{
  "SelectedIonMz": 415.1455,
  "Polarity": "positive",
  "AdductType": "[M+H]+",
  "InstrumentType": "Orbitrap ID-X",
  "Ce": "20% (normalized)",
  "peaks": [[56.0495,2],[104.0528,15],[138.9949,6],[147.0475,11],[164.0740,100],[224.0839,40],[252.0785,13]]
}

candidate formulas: C19H27ClN2O4S (+0.5 ppm), C16H26Cl2F2N4O2 (-4.5 ppm), C10H26ClF3N8S2 (+4.8 ppm); 92 CHNOPSFCl formulas within 5 ppm
formula: C19H27ClN2O4S
